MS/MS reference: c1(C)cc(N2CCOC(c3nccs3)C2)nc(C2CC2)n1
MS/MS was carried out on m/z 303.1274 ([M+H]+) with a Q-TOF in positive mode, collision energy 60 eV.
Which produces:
162.104 999 C9H12N3+
133.077 750 C8H9N2+
110.007 204 C5H4NS+
148.093 166
218.130 166 C12H16N3O+
174.104 115 C10H12N3+
124.022 110 C6H6NS+
135.092 106 C8H11N2+
176.120 106 C10H14N3+
176.083 103 C9H10N3O+
175.034 95
112.022 92 C5H6NS+
160.089 88
80.050 87
92.050 87
93.058 85
83.061 81
161.109 80 C10H13N2+
190.099 77 C10H12N3O+
110.061 75
